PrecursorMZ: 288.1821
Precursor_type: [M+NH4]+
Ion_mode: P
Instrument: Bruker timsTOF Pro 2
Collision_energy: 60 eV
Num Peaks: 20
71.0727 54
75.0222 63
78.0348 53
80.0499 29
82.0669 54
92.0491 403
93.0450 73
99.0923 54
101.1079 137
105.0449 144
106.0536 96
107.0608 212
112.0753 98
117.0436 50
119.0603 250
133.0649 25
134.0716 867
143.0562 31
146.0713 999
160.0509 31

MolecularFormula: C15H18N4O. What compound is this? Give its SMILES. Cc1cncnc1N1CCNC(c2ccc(O)cc2)C1.
